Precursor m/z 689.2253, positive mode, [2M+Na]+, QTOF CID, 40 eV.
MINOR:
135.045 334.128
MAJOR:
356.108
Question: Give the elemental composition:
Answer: C18H17F2NO3
Question: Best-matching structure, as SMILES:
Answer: O=C(c1cccc(CO)c1)N1CC(O)CC1c1cc(F)ccc1F
